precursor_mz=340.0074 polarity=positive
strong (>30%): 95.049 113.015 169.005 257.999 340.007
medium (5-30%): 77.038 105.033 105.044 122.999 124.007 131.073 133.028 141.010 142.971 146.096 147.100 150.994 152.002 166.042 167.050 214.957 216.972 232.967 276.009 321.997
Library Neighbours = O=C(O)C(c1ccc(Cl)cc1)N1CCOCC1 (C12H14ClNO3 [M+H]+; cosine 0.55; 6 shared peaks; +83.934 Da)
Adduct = [M+H]+
Candidate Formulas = C11H14ClNO5S2 (-0.2 ppm), C10H14NO6PS2 (+0.3 ppm), C7H10ClF3N3O5P (+0.7 ppm), C10HClF3N9 (+1.7 ppm), C16H5NO8 (-4.1 ppm); 51 CHNOPSFCl formulas within 5 ppm
Formula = C11H14ClNO5S2
Fragments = 257.999 C10H9ClNO3S+; 169.005 C8H6ClO2+; 113.015 C6H6Cl+
Smiles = Cc1c(C(=O)O)cc(Cl)cc1S(=O)(=O)NCC[S+](C)[O-]
Instrument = Orbitrap ID-X
Collision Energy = merged NCE 20/30/60
